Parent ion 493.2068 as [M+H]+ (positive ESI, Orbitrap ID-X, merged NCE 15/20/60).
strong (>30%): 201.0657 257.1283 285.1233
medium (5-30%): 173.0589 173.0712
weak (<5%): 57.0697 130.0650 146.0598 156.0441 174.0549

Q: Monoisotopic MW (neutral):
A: 492.2009
Q: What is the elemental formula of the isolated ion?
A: C26H29N4O6+
Q: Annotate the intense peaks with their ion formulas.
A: 257.1283 C15H17N2O2+; 201.0657 C11H9N2O2+; 173.0712 C10H9N2O+
Q: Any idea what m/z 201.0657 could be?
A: C11H9N2O2+
Q: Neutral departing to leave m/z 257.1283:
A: C11H12N2O4
Q: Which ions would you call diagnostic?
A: 57.0697 = butyl cation
Q: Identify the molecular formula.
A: C26H28N4O6
Q: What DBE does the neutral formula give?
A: 15
Q: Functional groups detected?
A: methoxy; benzene ring
Q: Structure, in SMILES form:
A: CCCCOc1ccc(-c2ccc(=O)n(Cc3nc(-c4cc(OC)c(OC)c(OC)c4)no3)n2)cc1
Q: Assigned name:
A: 6-(4-BUTOXYPHENYL)-2-{[3-(3,4,5-TRIMETHOXYPHENYL)-1,2,4-OXADIAZOL-5-YL]METHYL}-2,3-DIHYDROPYRIDAZIN-3-ONE
